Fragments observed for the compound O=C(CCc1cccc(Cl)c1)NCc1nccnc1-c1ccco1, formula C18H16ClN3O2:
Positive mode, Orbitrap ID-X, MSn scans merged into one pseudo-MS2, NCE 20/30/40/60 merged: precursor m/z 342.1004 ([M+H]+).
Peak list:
51.023|16[C4H3+]  53.039|23  77.038|37[C6H5+]  95.049|24  103.054|11[C8H7+]  104.049|39  105.045|14  131.060|76[C8H7N2+]  139.031|18[C8H8Cl+]  159.055|100[C9H7N2O+]  176.082|72[C9H10N3O+]  342.100|32[C18H17ClN3O2+]
